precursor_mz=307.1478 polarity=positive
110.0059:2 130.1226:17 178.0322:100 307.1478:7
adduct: [M+H]+
neutral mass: 306.1402
formula: C16H22N2O2S
precursor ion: C16H23N2O2S+
smiles: c1(-c2nc(CN3CCCC(CCO)C3)c(C)o2)cccs1
instrument: Orbitrap ID-X
collision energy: NCE 30%
